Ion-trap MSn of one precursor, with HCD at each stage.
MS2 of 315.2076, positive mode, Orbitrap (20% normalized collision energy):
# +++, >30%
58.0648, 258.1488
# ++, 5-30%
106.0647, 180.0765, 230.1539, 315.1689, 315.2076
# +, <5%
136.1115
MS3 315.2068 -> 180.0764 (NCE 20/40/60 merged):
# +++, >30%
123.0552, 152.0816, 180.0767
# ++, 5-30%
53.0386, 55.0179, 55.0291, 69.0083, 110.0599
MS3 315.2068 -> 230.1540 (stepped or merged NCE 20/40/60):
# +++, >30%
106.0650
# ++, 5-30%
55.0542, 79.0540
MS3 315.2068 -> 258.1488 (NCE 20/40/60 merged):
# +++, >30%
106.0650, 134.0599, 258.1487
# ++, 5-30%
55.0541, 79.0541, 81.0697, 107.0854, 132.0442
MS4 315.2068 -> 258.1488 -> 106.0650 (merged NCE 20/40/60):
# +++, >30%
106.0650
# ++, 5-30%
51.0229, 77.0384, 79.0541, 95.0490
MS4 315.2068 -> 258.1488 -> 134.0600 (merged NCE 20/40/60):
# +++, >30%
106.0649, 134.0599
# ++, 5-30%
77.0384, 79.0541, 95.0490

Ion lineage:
C19H27N2O2+ -(C4H7NO)-> C15H20NO+
C19H27N2O2+ -(C3H7N)-> C16H20NO2+ -(C9H12O2)-> C7H8N+
C19H27N2O2+ -(C3H7N)-> C16H20NO2+ -(C8H12O)-> C8H8NO+
Note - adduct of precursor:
[M+H]+
Write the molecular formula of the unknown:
C19H26N2O2
Structure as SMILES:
O=C(CCC1CCCC1)Nc1ccc(CC(=O)NC2CC2)cc1
